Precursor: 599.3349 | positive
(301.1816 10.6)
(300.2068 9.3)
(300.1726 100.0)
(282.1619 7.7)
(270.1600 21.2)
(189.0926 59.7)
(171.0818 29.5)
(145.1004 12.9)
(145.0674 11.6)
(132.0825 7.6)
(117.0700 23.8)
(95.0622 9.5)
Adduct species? [2M+H]+. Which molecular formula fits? C17H21N3O2. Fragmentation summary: 300.1726 C17H22N3O2+, 189.0926 C12H13O2+, 171.0818 C12H11O+. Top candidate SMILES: Cc1n[nH]c(C)c1NC(=O)c1cccc(C2CCCOC2)c1. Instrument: Bruker timsTOF Pro 2. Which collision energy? 60 eV. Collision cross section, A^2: 266.4.
